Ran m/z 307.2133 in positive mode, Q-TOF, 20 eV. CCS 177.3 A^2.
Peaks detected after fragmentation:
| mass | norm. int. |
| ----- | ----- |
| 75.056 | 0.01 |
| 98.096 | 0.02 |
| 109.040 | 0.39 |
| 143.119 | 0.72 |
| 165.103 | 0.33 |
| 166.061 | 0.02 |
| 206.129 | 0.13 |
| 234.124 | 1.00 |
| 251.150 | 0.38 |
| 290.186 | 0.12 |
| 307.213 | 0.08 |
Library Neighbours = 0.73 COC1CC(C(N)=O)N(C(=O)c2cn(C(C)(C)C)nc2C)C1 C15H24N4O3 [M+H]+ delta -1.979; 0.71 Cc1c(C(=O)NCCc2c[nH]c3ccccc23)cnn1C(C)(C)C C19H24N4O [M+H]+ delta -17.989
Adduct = [M+H]+
Candidate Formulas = C16H26N4O2 (+1.5 ppm), C11H27ClN8 (+4.3 ppm), C15H31ClN2O2 (-4.5 ppm), C15H30O6 (+5.8 ppm), C9H23FN10O (+6.5 ppm); 11 CHNOPSFCl formulas within 10 ppm
Formula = C16H26N4O2
Precursor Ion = C16H27N4O2+
Neutral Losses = C4H8 (butene) to 251.150
Smiles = C1CCCC1N(CC(N)=O)C(=O)c1cnn(C(C)(C)C)c1C
